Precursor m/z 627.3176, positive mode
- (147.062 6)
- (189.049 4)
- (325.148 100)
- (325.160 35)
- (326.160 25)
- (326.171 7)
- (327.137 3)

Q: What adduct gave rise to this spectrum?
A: [2M+Na]+
Q: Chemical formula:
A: C17H22N2O3
Q: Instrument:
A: Bruker timsTOF Pro 2
Q: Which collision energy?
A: 60 eV
Q: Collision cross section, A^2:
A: 237.9
